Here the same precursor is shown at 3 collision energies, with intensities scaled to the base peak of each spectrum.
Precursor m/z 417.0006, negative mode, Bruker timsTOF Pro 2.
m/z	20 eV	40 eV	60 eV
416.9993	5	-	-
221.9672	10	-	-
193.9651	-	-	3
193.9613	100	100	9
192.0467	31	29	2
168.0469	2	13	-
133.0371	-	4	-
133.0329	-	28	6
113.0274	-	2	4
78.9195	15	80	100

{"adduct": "[M-H]-", "formula": "C17H12BrFN4O3", "smiles": "COC(=O)c1cc(NC(=O)c2cn(-c3ccccc3Br)nn2)ccc1F"}
